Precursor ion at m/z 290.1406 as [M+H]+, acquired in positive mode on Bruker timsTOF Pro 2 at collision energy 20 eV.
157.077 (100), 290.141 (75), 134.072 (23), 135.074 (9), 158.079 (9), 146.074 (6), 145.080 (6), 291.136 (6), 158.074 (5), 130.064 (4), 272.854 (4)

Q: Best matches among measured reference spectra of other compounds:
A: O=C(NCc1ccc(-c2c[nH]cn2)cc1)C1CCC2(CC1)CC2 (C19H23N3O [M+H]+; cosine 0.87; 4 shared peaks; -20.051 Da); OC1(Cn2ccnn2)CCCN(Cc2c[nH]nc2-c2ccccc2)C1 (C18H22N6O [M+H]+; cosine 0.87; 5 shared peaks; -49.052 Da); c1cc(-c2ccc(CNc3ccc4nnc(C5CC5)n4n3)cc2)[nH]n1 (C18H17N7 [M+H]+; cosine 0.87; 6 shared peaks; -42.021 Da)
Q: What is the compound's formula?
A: C17H15N5
Q: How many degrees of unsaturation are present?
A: 13
Q: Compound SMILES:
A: c1ccc(-c2n[nH]cc2CNc2ccc3[nH]ncc3c2)cc1
